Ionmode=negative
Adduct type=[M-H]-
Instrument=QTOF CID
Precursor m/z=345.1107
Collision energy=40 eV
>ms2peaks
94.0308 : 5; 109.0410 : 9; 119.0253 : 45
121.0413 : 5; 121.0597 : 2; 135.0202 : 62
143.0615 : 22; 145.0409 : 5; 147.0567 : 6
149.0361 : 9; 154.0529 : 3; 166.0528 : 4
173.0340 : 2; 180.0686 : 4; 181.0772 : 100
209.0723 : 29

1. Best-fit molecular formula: C18H14N6O2
2. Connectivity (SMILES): Cc1c(C(=O)Nc2ncccc2O)nnn1-c1cccc2ncccc12
3. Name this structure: N-(3-hydroxypyridin-2-yl)-5-methyl-1-(quinolin-5-yl)-1H-1,2,3-triazole-4-carboxamide
